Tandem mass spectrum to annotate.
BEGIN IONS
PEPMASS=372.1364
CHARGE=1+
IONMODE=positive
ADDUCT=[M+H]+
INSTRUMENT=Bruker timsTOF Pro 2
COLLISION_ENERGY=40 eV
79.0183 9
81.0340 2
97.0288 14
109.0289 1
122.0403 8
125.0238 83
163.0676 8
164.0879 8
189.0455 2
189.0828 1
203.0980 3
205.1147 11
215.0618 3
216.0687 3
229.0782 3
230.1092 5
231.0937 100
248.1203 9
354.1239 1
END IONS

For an [M+H]+ ion, the uncharged species has mass 372.1364 - 1.0073 = 371.1291 Da.
Accurate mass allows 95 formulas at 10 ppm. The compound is C19H18FN3O4 (+2.7 ppm, 12 rings plus double bonds).
The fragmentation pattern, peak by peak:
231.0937 C13H12FN2O+, loss of C6H7NO3
205.1147 C12H14FN2+, loss of C7H5NO4
125.0238 C6H5O3+, loss of C13H14FN3O
97.0288 C5H5O2+, loss of C14H14FN3O2
79.0183 C5H3O+, loss of C14H16FN3O3
Suggested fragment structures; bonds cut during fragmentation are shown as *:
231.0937 *C(=O)c1cnn(-c2ccc(F)cc2)c1C(C)C
205.1147 *c1cnn(-c2ccc(F)cc2)c1C(C)C
125.0238 *Cc1ccc(C(=O)O)o1
97.0288 *C(=O)c1ccc(*)o1
Result: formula C19H18FN3O4, SMILES CC(C)c1c(C(=O)NCc2ccc(C(=O)O)o2)cnn1-c1ccc(F)cc1
